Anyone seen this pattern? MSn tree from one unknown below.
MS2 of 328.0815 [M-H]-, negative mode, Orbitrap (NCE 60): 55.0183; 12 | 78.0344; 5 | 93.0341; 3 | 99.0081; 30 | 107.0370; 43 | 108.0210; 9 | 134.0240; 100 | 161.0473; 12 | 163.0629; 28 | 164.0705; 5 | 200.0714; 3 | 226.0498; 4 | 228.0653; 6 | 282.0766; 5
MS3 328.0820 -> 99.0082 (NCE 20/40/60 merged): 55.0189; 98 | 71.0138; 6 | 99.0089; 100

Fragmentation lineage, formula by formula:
C17H14NO6- -(C13H11NO3)-> C4H3O3-
Q: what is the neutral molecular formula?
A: C17H15NO6
Q: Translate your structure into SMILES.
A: O=C(O)CCC(=O)Nc1ccc(Oc2ccc3c(c2)OCO3)cc1
